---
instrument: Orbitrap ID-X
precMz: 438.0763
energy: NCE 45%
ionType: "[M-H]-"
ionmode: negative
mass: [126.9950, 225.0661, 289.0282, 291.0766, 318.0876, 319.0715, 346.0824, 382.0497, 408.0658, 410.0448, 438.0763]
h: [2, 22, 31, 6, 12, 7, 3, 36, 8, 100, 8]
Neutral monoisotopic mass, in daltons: 439.0838
Anyone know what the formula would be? C21H17N3O6S
Proposed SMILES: CN1C(=O)c2cc(S(=O)(=O)Nc3ccc4c(c3)OCCO4)ccc2Oc2cccnc21
